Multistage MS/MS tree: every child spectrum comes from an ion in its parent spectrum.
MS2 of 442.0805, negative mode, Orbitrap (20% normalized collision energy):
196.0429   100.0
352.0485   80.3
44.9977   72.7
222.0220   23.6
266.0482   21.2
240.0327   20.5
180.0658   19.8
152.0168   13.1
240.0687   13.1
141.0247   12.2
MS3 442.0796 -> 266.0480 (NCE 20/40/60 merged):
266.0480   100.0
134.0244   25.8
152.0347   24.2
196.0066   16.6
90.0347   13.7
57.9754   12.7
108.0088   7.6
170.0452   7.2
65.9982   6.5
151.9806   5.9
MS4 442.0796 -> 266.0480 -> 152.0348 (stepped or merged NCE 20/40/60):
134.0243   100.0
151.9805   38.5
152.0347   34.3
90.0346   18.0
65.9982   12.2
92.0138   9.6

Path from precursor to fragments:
C18H20NO10S- -(C6H8O6)-> C12H12NO4S-
Q: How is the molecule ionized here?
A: [M+HCOO]-
Q: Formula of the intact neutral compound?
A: C17H19NO8S
Q: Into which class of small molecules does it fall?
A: Organic acids and derivatives > Carboxylic acids and derivatives > Amino acids, peptides, and analogues
Q: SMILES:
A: Cc1oc(=O)oc1COC(=O)C1=C(C2CCCO2)SC2C(C(C)O)C(=O)N12
Q: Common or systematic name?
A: Faropenem daloxate
